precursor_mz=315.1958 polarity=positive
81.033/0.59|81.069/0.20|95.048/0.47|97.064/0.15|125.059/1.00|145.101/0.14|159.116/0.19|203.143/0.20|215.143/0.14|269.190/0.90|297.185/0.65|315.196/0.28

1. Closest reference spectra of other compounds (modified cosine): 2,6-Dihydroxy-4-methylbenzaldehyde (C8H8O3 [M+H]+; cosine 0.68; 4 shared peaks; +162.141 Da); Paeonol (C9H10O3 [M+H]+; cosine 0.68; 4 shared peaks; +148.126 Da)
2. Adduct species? [M+H-H2O]+
3. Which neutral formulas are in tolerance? C20H28O4 (+1.0 ppm), C18H30F2OS (+1.6 ppm), C11H22F2N10 (-1.8 ppm), C17H29FO5 (-2.5 ppm), C14H29N4O3P (+4.1 ppm); 11 CHNOPSFCl formulas within 5 ppm
4. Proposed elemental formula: C20H28O4
5. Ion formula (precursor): C20H27O3+
6. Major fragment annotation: 297.185 C20H25O2+, 269.190 C19H25O+, 125.059 C7H9O2+
7. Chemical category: Lipids and lipid-like molecules > Prenol lipids > Diterpenoids
8. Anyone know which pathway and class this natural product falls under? Terpenoids > Diterpenoids
9. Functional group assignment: carboxylic acid; alcohol; furan
10. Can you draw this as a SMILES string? CC1CC(O)C2(C)C(C(=O)O)=CCCC2C1(C)CCc1ccoc1
11. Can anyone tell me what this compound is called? 5-[2-(FURAN-3-YL)ETHYL]-8-HYDROXY-5,6,8A-TRIMETHYL-3,4,4A,6,7,8-HEXAHYDRONAPHTHALENE-1-CARBOXYLIC ACID
12. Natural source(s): Duranta erecta, Dodonaea viscosa
13. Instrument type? Orbitrap ID-X
14. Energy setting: NCE 30%
